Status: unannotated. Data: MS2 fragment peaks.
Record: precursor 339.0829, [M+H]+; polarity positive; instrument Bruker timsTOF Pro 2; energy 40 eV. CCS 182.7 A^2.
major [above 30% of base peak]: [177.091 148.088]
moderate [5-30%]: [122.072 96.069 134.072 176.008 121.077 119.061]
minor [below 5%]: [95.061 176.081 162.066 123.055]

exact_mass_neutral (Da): 338.0746
Assign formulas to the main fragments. 176.008 C7H5ClF2N+, 96.069 C5H8N2+
Give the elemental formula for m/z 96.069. C5H8N2+
What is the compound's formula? C15H13ClF2N4O
In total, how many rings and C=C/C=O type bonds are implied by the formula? 10
Any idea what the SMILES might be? Cc1c(-c2cc(CNc3c(F)cc(Cl)cc3F)on2)cnn1C
